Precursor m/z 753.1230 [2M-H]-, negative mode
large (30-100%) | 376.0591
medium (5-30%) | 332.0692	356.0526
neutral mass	377.0657
formula	C14H14F3N3O4S
precursor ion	C28H27F6N6O8S2-
instrument	Bruker timsTOF Pro 2
collision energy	20/40/60 eV combined
ccs	242.5
